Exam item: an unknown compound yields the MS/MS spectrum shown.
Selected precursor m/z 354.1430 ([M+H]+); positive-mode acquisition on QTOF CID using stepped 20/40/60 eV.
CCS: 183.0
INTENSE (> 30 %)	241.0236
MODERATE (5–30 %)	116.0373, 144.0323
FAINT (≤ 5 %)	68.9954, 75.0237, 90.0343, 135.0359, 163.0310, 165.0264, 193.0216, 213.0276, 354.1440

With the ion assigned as [M+H]+, the free molecule has mass 354.1430 - 1.0073 = 353.1357.
Entry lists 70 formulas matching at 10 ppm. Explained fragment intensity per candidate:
C18H22F2NO2P +0.3 ppm, 100%
C12H16FN9O3 -0.8 ppm, 100%
C17H18F3N3O2 +1.7 ppm, 100%
C15H15N9O2 +2.4 ppm, 99%
C14H20ClN7O2 -2.8 ppm, 99%
Explained-intensity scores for C17H18F3N3O2 and C12H16FN9O3 are indistinguishable; the molecular formula is C17H18F3N3O2 (+1.7 ppm, RDBE 9).
Formulas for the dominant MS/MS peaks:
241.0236 C10H4F3N2O2+, loss of C7H15N
144.0323 C8H4N2O+, loss of C9H15F3NO
116.0373 C7H4N2+, loss of C10H15F3NO2
Each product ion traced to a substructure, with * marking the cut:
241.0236 *C(=O)c1ccc(-c2noc(C(F)(F)F)n2)cc1
144.0323 *c1ccc(-c2noc(*)n2)cc1
The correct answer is N-cyclopropyl-N-(2-methylpropyl)-4-[5-(trifluoromethyl)-1,2,4-oxadiazol-3-yl]benzamide, C17H18F3N3O2, SMILES CC(C)CN(C(=O)c1ccc(-c2noc(C(F)(F)F)n2)cc1)C1CC1.
